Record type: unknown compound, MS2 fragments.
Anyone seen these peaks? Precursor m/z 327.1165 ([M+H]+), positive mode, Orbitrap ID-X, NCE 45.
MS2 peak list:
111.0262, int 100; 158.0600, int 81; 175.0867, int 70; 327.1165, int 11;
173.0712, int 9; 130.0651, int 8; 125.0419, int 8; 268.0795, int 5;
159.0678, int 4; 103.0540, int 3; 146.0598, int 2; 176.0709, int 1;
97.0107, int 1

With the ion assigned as [M+H]+, the free molecule has mass 327.1165 - 1.0073 = 326.1092.
Candidates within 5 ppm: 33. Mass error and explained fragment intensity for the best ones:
C18H18N2O2S +1.0 ppm, 100%
C8H16F2N8O2S +2.2 ppm, 100%
C15H19FN2O3S -2.5 ppm, 100%
Parsimony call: C18H18N2O2S (+1.0 ppm, RDBE 11) beats C8H16F2N8O2S, which covers the fragments equally but needs more heteroatom kinds.
Reading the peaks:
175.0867 C10H11N2O+, loss of C8H8OS
173.0712 C10H9N2O+, loss of C8H10OS
159.0678 C10H9NO+, loss of C8H10NOS
158.0600 C10H8NO+, loss of C8H11NOS
130.0651 C9H8N+, loss of C9H11NO2S
125.0419 C7H9S+, loss of C11H10N2O2
111.0262 C6H7S+, loss of C12H12N2O2
Fragmentation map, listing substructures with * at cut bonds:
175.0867 *NCc1cncc(-c2ccoc2)c1
173.0712 *NCc1cncc(-c2ccoc2)c1
159.0678 *Cc1cncc(-c2ccoc2)c1
158.0600 *Cc1cncc(-c2ccoc2)c1
The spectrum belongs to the C18H18N2O2S compound Cc1ccsc1CCC(=O)NCc1cncc(-c2ccoc2)c1.
